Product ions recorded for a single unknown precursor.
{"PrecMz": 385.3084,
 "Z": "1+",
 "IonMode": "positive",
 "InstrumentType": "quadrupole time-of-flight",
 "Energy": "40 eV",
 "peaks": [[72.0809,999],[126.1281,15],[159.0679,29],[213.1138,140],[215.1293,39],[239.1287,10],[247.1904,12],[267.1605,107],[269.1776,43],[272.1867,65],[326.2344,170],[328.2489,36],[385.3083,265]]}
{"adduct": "[M+H]+", "formula": "C22H36N6", "smiles": "CCN(C)CC1CCN(c2ccc(C#N)c(N3CCC(CN(C)CC)C3)n2)C1"}
